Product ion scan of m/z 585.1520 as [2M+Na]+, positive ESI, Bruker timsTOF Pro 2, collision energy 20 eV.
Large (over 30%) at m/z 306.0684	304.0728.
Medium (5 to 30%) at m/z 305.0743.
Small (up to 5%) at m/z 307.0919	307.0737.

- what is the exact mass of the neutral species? 281.0819
- Which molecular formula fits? C14H16ClNO3
